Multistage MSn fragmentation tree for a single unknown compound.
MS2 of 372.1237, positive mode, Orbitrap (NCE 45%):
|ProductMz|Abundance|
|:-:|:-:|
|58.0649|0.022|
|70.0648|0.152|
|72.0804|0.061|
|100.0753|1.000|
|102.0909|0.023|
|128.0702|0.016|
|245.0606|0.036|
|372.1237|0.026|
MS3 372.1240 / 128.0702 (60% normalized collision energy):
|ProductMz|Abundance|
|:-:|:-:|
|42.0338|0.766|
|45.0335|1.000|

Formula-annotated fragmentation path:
C17H24Cl2N3O2+, minus C11H14Cl2N2 gives C6H10NO2+
Adduct	[M+H]+
Formula	C17H23Cl2N3O2
Smiles	C1C(C(=O)N2CCCN(c3ccc(Cl)c(Cl)c3)CC2)OCCN1C
